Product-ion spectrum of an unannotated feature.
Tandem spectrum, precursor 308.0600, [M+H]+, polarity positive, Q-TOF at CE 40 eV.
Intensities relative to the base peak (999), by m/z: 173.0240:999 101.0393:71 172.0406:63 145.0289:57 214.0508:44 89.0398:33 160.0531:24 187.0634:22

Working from [M+H]+: M = 308.0600 - 1.0073 = 307.0527 Da.
Mass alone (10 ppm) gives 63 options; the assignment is C14H13NO5S, error +4.2 ppm, RDBE 9.
Diagnostic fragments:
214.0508 C12H8NO3+, loss of C2H6O2S
173.0240 C10H5O3+, loss of C4H9NO2S
172.0406 C10H6NO2+, loss of C4H8O3S
145.0289 C9H5O2+, loss of C5H9NO3S
101.0393 C8H5+, loss of C6H9NO5S
Note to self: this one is O=C(NC1CCS(=O)(=O)C1)c1cc2ccccc2oc1=O, C14H13NO5S.
